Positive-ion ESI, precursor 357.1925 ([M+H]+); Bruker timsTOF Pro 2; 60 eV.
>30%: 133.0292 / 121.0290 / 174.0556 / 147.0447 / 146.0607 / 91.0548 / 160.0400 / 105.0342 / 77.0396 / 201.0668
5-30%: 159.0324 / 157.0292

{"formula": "C19H24N4O3", "smiles": "Cn1cc(Oc2ccccc2C(=O)N2CCN(C3CCOC3)CC2)cn1", "name": "1-{2-[(1-methyl-1H-pyrazol-4-yl)oxy]benzoyl}-4-(oxolan-3-yl)piperazine"}
